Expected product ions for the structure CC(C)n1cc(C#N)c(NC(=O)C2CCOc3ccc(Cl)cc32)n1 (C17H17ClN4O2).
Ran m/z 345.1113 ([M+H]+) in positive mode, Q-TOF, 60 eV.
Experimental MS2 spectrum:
m/z (Th):
167.0265,149.0162,139.0315,132.0576,131.0503,125.0160,109.0516,103.0552,77.0402
Int.:
0.22,0.02,0.75,0.42,0.27,0.03,0.14,1.00,0.13
CCS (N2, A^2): 182.8
